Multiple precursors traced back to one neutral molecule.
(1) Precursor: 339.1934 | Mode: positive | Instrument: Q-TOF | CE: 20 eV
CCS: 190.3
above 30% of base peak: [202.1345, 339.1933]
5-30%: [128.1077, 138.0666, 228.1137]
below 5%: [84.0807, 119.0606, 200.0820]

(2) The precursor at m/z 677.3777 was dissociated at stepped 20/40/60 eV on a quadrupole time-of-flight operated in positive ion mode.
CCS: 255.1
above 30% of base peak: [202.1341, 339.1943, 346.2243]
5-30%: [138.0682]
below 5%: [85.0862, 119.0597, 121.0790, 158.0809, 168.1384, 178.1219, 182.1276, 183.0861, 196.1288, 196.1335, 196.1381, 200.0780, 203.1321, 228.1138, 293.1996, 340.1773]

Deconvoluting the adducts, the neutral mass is 338.1861 from 339.1934 as [M+H]+, 338.1852 from 677.3777 as [2M+H]+.
Deduce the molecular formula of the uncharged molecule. C18H22N6O
Which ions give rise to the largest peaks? from the [M+H]+ precursor, 228.1137 C13H14N3O+, 202.1345 C12H16N3+, 138.0666 C6H8N3O+, 119.0606 C7H7N2+, 84.0807 C5H10N+
Connectivity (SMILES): Cc1n[nH]c(C)c1NC(=O)N1CCC(c2c[nH]c3ncccc23)CC1
